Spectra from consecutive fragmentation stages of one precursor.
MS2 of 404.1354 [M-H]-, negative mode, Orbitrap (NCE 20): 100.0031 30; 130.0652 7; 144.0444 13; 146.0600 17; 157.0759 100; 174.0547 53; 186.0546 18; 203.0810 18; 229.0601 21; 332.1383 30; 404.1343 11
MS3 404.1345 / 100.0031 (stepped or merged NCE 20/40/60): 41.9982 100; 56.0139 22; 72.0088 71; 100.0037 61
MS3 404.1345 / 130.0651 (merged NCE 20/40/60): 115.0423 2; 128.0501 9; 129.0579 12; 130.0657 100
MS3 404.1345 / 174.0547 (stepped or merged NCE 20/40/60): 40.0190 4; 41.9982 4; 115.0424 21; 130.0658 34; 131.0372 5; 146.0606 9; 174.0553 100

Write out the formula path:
C21H18N5O4-, minus C18H16N4O gives C3H2NO3-
C21H18N5O4-, minus C13H12NO3 gives C8H6N4O-
Q: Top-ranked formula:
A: C21H19N5O4
Q: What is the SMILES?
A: CC(C(=O)NC(Cc1c[nH]c2ccccc12)C(=O)O)n1nnc2ccccc2c1=O
